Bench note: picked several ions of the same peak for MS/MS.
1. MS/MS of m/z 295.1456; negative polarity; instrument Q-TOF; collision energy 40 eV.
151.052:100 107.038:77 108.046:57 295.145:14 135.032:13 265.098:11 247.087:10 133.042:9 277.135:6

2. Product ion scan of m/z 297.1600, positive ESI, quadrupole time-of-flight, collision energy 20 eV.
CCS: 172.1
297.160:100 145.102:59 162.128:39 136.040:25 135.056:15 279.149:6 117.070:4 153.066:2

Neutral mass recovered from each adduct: 296.1529 from 295.1456 as [M-H]-, 296.1527 from 297.1600 as [M+H]+.
formula	C18H20N2O2
fragments	from the [M-H]- precursor, 265.098 C16H13N2O2-; 151.052 C7H7N2O2-; 135.032 C7H5NO2-; 108.046 C6H6NO-; 107.038 C6H5NO-
smiles	CCC1c2ccccc2CCN1C(=O)c1c[nH]c(C)cc1=O
